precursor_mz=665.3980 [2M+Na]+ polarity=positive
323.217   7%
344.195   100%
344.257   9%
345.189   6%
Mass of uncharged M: 321.2052
Candidate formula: C17H27N3O3
Which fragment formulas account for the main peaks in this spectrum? 344.195 C17H27N3NaO3+
MS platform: Bruker timsTOF Pro 2
Which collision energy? 40 eV
CCS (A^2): 259.9
